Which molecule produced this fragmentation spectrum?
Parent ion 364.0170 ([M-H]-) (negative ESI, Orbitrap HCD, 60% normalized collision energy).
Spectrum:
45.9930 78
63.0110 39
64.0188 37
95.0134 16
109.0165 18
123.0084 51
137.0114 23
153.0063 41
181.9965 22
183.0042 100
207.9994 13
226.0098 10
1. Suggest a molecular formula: C12H7N5O9
2. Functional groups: amide, phenol, nitro, benzene ring, furan
3. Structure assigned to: Nifursol
4. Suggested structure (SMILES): O=C(NN=Cc1ccc([N+](=O)[O-])o1)c1cc([N+](=O)[O-])cc([N+](=O)[O-])c1O
